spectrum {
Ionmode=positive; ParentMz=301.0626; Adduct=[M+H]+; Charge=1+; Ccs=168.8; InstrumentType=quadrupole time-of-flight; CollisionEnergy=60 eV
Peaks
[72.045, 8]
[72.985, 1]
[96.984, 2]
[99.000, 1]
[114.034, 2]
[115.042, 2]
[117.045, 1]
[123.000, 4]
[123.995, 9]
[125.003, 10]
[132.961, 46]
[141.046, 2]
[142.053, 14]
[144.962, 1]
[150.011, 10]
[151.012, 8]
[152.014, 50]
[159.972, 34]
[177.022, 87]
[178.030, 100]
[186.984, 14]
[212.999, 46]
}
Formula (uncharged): C12H14Cl2N4O. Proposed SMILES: CC(NC(=O)N(C)C)c1nc2cc(Cl)c(Cl)cc2[nH]1.
